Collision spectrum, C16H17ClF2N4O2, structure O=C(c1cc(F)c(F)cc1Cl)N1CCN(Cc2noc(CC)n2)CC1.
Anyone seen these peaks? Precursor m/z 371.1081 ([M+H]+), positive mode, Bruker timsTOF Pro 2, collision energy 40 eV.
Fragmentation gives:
	98.0846: 5
	174.9766: 100
	218.0185: 13
	244.0340: 16
	273.0605: 17
